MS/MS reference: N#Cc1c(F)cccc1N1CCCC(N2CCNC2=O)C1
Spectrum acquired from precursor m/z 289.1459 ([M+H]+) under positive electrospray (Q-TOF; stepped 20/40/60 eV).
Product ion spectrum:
W (≤ 5 %)	135.049	87.056	127.029	201.083	99.056	176.081	155.036	120.025
M (5–30 %)	186.071	147.036	149.051	175.068	185.064	187.069	162.064	148.049	174.067	161.058
S (> 30 %)	203.099	289.147
Collision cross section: 161.7
